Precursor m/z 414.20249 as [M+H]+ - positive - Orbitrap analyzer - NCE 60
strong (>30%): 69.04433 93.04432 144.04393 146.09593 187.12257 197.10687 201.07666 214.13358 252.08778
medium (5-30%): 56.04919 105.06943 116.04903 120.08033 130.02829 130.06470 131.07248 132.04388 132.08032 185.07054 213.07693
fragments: 214.13358 C13H16N3+, 201.07666 C10H9N4O+, 187.12257 C12H15N2+
formula: C23H23N7O
smiles: Cc1ccc(C)c(-n2ncc(NCc3nnc4n(C)c(=O)c5ccccc5n34)c2C)c1
